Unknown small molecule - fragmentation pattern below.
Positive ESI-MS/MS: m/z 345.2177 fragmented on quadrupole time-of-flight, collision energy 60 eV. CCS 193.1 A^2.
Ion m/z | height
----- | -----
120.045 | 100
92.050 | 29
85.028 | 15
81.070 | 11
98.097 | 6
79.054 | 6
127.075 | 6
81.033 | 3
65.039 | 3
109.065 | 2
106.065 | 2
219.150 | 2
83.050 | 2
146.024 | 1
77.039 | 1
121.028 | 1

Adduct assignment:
[M+H]+
What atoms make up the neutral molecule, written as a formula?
C20H28N2O3
Structure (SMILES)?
O=C(CCC1CCCO1)Nc1ccc(C(=O)N2CCCCCC2)cc1
